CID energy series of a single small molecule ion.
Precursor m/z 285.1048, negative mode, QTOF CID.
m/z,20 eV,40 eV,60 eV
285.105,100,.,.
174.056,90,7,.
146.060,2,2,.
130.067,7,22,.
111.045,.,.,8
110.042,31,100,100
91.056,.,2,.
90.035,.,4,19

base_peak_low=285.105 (C16H14FN2O2-); base_peak_high=110.042 (C6H5FN-)
What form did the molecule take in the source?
[M-H]-
Which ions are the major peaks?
174.056 C10H8NO2-, 130.067 C9H8N-, 110.042 C6H5FN-, 90.035 C6H4N-
So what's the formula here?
C16H15FN2O2
In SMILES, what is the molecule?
Cc1ccc(C(=O)NCC(=O)Nc2ccc(F)cc2)cc1
Title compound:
N-(4-fluorophenyl)-2-[(4-methylphenyl)formamido]acetamide
